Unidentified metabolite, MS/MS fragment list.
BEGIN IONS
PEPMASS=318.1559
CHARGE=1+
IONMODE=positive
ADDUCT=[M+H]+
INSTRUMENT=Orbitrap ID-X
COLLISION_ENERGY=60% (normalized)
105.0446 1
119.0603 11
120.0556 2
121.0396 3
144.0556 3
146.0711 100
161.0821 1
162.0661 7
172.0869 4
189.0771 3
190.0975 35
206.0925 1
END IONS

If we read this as [M+H]+, the neutral should be 318.1559 - 1.0073 = 317.1486 Da.
We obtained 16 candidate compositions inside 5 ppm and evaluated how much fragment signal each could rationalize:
C13H21F2N5S +0.2 ppm, 68%
C15H19N5O3 -0.5 ppm, 100%
C9H20N9O2P +2.7 ppm, 97%
Most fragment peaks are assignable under C15H19N5O3, so it is kept (-0.5 ppm, RDBE 9).
Observed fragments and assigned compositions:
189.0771 C9H9N4O+, loss of C6H11NO2
119.0603 C7H7N2+, loss of C8H13N3O3
Spectrum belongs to 3-[2-(MORPHOLIN-4-YL)PYRIDIN-4-YL]-N-(PROPAN-2-YL)-1,2,4-OXADIAZOLE-5-CARBOXAMIDE (C15H19N5O3); structure given as CC(C)NC(=O)c1nc(-c2ccnc(N3CCOCC3)c2)no1.
